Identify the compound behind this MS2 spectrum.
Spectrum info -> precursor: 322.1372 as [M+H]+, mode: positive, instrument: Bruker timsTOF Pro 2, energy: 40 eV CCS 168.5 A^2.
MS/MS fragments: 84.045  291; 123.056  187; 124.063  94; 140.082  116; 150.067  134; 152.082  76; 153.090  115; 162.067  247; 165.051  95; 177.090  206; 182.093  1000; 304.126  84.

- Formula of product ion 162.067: C8H8N3O+
- Which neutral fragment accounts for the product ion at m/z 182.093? C8H6F2
- Formula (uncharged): C16H17F2N3O2
- What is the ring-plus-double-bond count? 9
- SMILES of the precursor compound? COc1cc(C)nc(N2CC(O)CC2c2ccc(F)c(F)c2)n1
